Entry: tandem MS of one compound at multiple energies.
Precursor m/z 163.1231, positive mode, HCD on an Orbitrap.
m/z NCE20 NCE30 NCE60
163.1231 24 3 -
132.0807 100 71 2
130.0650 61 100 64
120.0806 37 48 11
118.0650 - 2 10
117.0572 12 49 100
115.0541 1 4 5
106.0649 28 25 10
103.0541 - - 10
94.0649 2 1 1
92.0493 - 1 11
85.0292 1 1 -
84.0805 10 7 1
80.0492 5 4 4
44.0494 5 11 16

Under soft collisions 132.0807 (C9H10N+) leads; under hard collisions 117.0572 (C8H7N+) leads.
Which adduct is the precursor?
[M+H]+
Product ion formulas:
132.0807 C9H10N+; 130.0650 C9H8N+; 120.0806 C8H10N+; 117.0572 C8H7N+; 106.0649 C7H8N+; 103.0541 C8H7+; 84.0805 C5H10N+; 44.0494 C2H6N+
What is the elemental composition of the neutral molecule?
C10H14N2
Proposed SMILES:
N(C)CCC=Cc1cccnc1
Known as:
Metanicotine
